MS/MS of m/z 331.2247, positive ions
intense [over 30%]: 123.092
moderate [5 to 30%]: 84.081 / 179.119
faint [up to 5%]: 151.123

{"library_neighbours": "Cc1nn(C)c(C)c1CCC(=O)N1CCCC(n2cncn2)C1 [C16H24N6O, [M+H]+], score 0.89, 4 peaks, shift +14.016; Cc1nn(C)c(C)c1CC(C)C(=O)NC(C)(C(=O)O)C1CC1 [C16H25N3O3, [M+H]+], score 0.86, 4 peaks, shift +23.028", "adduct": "[M+H]+", "candidate_formulas": "C17H26N6O (+1.9 ppm), C17H34N2S2 (+3.3 ppm), C19H32F2S (-5.6 ppm), C18H31FO4 (-9.7 ppm); 17 CHNOPSFCl formulas within 10 ppm", "formula": "C17H26N6O", "fragments": "179.119 C10H15N2O+; 123.092 C7H11N2+; 84.081 C5H10N+", "smiles": "Cc1nn(C)c(C)c1CC(C)C(=O)N1CCCC(n2cncn2)C1", "instrument": "Bruker timsTOF Pro 2", "collision_energy": "40 eV", "ccs": "169.9"}
